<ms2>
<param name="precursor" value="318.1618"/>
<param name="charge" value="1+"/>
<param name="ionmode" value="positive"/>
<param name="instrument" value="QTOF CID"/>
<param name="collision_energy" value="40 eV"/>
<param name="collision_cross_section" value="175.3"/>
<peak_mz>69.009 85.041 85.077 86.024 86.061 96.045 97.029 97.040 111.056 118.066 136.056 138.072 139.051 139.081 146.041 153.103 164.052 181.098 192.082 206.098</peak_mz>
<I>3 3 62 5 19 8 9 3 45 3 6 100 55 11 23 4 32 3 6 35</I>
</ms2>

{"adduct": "[M+H]+", "formula": "C17H20FN3O2", "smiles": "CCCc1noc(CCCC(=O)N2CCc3c(F)cccc32)n1", "name": "1-(4-fluoro-2,3-dihydro-1H-indol-1-yl)-4-(3-propyl-1,2,4-oxadiazol-5-yl)butan-1-one"}
